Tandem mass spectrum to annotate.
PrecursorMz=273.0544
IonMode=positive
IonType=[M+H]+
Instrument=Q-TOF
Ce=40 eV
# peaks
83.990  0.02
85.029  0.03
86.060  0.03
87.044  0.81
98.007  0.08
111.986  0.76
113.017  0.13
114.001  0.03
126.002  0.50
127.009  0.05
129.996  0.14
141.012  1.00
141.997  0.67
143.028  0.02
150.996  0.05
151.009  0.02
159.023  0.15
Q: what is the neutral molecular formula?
C10H12N2O5S
Translate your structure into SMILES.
O=C(O)c1csc(CNC(=O)C2COCCO2)n1
